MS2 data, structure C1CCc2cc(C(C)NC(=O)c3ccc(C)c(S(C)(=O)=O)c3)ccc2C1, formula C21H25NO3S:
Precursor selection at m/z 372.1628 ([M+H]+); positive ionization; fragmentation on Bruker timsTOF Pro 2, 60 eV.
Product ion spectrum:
91.054:139 115.054:128 117.070:999 129.070:52 130.078:75 131.086:282 159.117:323
